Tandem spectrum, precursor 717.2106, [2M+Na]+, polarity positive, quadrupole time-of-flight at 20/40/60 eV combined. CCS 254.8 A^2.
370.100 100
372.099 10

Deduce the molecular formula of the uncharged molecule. C17H18FN3O2S. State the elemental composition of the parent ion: C34H36F2N6NaO4S2+. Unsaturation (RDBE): 10.
